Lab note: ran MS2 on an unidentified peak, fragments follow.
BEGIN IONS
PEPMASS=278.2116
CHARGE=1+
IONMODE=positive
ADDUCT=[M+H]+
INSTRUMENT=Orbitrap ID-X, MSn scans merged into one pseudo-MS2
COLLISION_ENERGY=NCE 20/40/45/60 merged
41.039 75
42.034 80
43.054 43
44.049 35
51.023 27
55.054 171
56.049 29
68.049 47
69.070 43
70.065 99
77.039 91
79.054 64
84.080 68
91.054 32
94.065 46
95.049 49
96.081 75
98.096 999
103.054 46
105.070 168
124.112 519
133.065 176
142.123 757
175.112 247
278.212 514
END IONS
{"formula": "C17H27NO2", "smiles": "N1(CC(O)COc2ccc(CCC)cc2)CCCCC1"}
